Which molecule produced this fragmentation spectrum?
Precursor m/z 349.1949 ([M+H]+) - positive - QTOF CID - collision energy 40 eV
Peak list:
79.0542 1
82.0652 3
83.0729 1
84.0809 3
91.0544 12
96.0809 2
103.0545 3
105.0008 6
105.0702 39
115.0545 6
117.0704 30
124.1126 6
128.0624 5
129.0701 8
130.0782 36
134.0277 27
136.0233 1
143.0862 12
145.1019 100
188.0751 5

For [M+H]+ the neutral molecule weighs 349.1949 - 1.0073 = 348.1876.
Accurate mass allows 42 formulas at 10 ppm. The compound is C19H28N2O2S (+1.4 ppm, 7 rings plus double bonds).
Given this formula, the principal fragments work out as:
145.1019 C11H13+, loss of C8H16N2O2S
143.0862 C11H11+, loss of C8H18N2O2S
134.0277 C4H8NO2S+, loss of C15H21N
130.0782 C10H10+, loss of C9H19N2O2S
129.0701 C10H9+, loss of C9H20N2O2S
124.1126 C8H14N+, loss of C11H15NO2S
117.0704 C9H9+, loss of C10H20N2O2S
105.0702 C8H9+, loss of C11H20N2O2S
91.0544 C7H7+, loss of C12H22N2O2S; benzyl/tropylium
Answer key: 1-(cyclopropanesulfonyl)-N-[3-(2-methylphenyl)cyclobutyl]piperidin-4-amine (C19H28N2O2S); SMILES Cc1ccccc1C1CC(NC2CCN(S(=O)(=O)C3CC3)CC2)C1
